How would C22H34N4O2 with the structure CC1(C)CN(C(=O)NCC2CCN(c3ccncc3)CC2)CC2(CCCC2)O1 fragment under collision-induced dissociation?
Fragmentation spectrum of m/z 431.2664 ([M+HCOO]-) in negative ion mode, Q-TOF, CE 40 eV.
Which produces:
81.0343 | 7; 83.0500 | 100; 138.0881 | 4; 385.2620 | 12; 386.2716 | 11
